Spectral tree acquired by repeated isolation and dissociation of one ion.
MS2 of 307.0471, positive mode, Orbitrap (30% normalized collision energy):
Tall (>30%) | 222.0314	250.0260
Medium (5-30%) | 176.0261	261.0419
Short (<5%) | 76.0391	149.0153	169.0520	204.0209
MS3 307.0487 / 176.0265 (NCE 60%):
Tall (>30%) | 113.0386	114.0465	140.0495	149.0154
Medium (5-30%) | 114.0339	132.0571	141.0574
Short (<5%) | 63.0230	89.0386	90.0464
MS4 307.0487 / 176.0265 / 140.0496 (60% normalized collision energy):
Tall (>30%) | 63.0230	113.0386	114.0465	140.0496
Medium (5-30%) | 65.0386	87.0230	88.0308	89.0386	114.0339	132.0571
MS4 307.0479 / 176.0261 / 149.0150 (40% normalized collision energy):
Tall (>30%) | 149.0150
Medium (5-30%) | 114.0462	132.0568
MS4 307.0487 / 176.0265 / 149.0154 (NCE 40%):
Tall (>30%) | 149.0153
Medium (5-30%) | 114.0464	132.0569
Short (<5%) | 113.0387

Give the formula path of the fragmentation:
C14H12ClN2O4+, minus C4H5NO4 gives C10H7ClN+, minus ClH gives C10H6N+
C14H12ClN2O4+, minus C4H5NO4 gives C10H7ClN+, minus CHN gives C9H6Cl+
C14H12ClN2O4+, minus C4H5NO4 gives C10H7ClN+, minus CHN gives C9H6Cl+
Q: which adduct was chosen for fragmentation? [M+H]+
Give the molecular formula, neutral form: C14H11ClN2O4
Is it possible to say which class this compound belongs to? Carboxylic acids and derivatives / Amino acids, peptides, and analogues
Can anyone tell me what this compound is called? Vadadustat
Any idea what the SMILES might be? O=C(O)CNC(=O)c1ncc(-c2cccc(Cl)c2)cc1O
